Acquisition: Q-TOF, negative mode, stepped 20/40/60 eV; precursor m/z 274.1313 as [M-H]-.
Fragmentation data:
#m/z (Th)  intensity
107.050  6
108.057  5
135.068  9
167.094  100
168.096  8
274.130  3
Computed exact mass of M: 275.1382. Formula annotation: C13H17N5O2. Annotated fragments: 167.094 C7H11N4O-, 135.068 C6H7N4-, 108.057 C5H6N3-. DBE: 8. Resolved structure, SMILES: COC1CN(C(=O)c2cc[nH]c2C)CC1c1c[nH]nn1.
